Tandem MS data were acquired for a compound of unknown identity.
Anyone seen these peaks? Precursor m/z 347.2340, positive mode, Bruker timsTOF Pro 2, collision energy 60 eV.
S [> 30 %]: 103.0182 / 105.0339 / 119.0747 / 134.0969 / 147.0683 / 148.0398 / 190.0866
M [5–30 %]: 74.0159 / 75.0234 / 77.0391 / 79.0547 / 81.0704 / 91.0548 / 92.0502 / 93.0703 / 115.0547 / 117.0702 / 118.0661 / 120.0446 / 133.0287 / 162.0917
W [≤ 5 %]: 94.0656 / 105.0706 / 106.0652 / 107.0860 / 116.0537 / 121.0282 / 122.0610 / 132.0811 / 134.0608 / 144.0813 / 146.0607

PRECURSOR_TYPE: [M+H]+. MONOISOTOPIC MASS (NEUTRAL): 346.2256. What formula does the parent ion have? C20H31N2O3+. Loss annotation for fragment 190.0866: C9H19NO. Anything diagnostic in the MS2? 105.0339 = benzoyl, 77.0391 = phenyl. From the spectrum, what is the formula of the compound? C20H30N2O3. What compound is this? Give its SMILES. CC(C)NC(=O)c1ccc(C(=O)NCC2CCOC2C(C)(C)C)cc1. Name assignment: N1-{[(2S,3R)-2-tert-butyloxolan-3-yl]methyl}-N4-(propan-2-yl)benzene-1,4-dicarboxamide.
